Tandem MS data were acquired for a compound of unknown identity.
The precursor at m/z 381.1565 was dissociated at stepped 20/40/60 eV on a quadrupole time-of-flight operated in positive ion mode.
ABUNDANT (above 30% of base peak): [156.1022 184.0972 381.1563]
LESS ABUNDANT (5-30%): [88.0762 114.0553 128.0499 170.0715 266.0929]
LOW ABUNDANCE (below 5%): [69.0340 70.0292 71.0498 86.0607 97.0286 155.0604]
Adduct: [M+H]+
Formula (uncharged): C20H20N4O4
Which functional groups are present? amide; benzene ring; pyridine; morpholine
2D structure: c1cc2ccccc2c(-c2noc(C3CCC(C(=O)N4CCOCC4)O3)n2)n1
